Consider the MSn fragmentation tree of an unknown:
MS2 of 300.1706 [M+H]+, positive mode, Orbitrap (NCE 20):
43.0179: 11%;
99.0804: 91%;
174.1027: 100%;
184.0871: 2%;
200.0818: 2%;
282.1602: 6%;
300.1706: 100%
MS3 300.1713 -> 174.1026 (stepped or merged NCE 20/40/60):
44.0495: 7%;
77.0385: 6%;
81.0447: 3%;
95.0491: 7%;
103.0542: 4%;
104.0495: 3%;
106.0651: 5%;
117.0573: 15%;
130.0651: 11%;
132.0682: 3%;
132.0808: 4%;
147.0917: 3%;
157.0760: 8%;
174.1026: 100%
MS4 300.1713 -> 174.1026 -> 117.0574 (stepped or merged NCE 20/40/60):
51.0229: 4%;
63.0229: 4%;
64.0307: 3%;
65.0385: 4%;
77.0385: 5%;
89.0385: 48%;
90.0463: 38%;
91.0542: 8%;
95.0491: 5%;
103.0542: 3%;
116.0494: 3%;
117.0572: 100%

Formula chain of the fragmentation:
C17H22N3O2+ -(C7H10O2)-> C10H12N3+
Q: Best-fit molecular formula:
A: C17H21N3O2
Q: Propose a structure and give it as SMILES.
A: Cc1cn(-c2ccccc2)nc1NC(=O)C1OC(C)CC1C
